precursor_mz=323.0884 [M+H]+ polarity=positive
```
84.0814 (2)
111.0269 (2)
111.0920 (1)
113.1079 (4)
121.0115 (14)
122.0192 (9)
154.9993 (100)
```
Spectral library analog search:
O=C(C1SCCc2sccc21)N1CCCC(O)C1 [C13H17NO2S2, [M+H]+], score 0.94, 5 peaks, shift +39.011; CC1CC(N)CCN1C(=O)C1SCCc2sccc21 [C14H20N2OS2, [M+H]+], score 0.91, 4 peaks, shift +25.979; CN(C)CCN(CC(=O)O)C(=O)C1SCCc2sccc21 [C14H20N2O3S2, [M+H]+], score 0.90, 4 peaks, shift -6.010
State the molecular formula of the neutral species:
C15H18N2O2S2
Best-matching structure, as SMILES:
O=C(C1SCCc2sccc21)N1CCN(C2CC2)C(=O)C1
MS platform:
Bruker timsTOF Pro 2
Which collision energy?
40 eV
Collision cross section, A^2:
173.1
